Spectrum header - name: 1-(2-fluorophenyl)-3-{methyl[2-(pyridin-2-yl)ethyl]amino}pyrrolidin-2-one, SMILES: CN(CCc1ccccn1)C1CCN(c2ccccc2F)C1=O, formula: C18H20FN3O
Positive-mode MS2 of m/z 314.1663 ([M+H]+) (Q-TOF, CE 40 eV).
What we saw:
```
* 70.065 <30> C4H8N+
* 72.081 <75> C4H10N+
* 82.065 <2> C5H8N+
* 106.065 <7> C7H8N+
* 122.040 <22> C7H5FN+
* 124.056 <3> C7H7FN+
* 150.072 <17> C9H9FN+
* 162.072 <2> C10H9FN+
* 178.066 <21> C10H9FNO+
* 193.114 <100> C11H14FN2+
* 221.109 <79> C12H14FN2O+
```
CCS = 171.2
